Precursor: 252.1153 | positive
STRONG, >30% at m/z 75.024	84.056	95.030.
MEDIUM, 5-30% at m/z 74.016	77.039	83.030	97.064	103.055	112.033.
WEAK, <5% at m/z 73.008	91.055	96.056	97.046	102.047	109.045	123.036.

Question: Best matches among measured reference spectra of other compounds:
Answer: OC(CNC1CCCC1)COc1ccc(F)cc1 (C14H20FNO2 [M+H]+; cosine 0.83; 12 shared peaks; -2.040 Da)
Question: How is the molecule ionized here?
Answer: [M+H]+
Question: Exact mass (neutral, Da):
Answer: 251.1070
Question: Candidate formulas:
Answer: C13H18NO2P (+2.0 ppm), C10H19FNO3P (-2.5 ppm), C12H14FN3O2 (+4.1 ppm); 11 CHNOPSFCl formulas within 10 ppm
Question: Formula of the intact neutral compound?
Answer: C12H14FN3O2
Question: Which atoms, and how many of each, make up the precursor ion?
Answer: C12H15FN3O2+
Question: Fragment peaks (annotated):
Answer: 109.045 C7H6F+; 97.046 C6H6F+; 95.030 C6H4F+; 84.056 C3H6N3+; 83.030 C5H4F+
Question: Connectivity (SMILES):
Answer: c1cc(OCC(O)Cn2cc(C)nn2)ccc1F
Question: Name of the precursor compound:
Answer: 1-(4-fluorophenoxy)-3-(4-methyl-1H-1,2,3-triazol-1-yl)propan-2-ol
Question: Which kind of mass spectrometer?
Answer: Bruker timsTOF Pro 2
Question: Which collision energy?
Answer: 60 eV
